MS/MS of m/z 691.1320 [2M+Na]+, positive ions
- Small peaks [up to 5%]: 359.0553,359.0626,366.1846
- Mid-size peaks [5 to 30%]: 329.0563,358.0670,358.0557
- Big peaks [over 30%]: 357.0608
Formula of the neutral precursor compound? C12H13F3N4O2S. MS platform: Bruker timsTOF Pro 2. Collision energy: stepped 20/40/60 eV. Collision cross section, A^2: 235.1.
